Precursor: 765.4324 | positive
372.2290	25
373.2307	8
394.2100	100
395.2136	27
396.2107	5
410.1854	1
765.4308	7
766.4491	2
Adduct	[2M+Na]+
Formula	C21H29N3O3
Fragments	394.2100 C21H29N3NaO3+
Instrument	Bruker timsTOF Pro 2
Collision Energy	20 eV
Ccs	266.6
